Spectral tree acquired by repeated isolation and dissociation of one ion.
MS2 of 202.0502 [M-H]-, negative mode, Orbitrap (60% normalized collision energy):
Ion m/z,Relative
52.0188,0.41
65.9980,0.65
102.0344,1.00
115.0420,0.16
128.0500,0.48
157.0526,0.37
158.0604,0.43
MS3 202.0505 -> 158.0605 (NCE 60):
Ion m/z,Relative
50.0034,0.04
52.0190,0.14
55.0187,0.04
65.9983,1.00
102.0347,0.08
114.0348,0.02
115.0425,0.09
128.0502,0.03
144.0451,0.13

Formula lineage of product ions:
C11H8NO3- -(CO2)-> C10H8NO-
- Which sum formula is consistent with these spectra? C11H9NO3
- What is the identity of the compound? 1-Methyl-4-oxo-1,4-dihydroquinoline-2-carboxylic acid
- Predicted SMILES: Cn1c(C(=O)O)cc(=O)c2ccccc21
